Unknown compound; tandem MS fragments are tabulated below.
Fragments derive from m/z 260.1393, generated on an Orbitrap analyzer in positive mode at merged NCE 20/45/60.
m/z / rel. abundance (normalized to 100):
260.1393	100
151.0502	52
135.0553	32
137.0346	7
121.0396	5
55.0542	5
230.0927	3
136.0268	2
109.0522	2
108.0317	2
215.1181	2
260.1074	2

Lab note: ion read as [M+H]+, so M = 260.1393 - 1.0073 = 259.1320 Da.
Mass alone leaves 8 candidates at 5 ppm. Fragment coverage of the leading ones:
C14H17N3O2 -0.2 ppm, 100%
C6H19ClFN7O -1.3 ppm, 6%
C7H17N9S -2.9 ppm, 7%
C9H18ClN7 +3.1 ppm, 4%
C11H18FN3O3 -4.6 ppm, 8%
Since C14H17N3O2 explains more fragment intensity than any rival, it was chosen (-0.2 ppm, RDBE 8).
Fragments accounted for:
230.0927 C12H12N3O2+, loss of C2H6
135.0553 C7H7N2O+, loss of C7H11NO
121.0396 C6H5N2O+, loss of C8H13NO
55.0542 C4H7+, loss of C10H11N3O2
Output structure C1(C(C)(C)c2nc(-c3ccnc(OC)c3)no2)CC1, formula C14H17N3O2.
Isomeric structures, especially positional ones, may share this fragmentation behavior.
